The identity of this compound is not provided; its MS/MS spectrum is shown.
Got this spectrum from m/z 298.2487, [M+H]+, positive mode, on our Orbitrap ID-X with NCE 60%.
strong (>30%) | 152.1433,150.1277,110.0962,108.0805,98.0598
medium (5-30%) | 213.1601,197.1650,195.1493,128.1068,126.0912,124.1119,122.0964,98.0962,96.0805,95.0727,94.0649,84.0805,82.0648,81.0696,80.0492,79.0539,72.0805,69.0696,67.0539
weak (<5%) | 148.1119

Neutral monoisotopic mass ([M+H]+): 298.2487 - 1.0073 = 297.2414 Da
Within 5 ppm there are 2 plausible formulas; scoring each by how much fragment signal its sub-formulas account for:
C16H31N3O2 -0.7 ppm, 99%
C9H28FN9O +4.5 ppm, 17%
Annotation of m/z 152.1433 as C10H18N+ requires C16H31N3O2; C9H28FN9O cannot supply it.
Formula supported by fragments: C16H31N3O2, -0.7 ppm, RDBE 3.
Explaining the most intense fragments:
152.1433 C10H18N+, loss of C6H14N2O2
150.1277 C10H16N+, loss of C6H16N2O2
110.0962 C7H12N+, loss of C9H20N2O2
108.0805 C7H10N+, loss of C9H22N2O2
98.0598 C5H8NO+, loss of C11H24N2O
84.0805 C5H10N+, loss of C11H22N2O2; tetrahydropyridinium (piperidine type)
72.0805 C4H10N+, loss of C12H22N2O2
Fragment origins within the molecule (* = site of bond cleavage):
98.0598 *CC(=O)NC(C)C
84.0805 *N1CCCCC1
These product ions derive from CC(C)NC(=O)CN1CCC(O)(CN2CCCCC2)CC1, molecular formula C16H31N3O2.
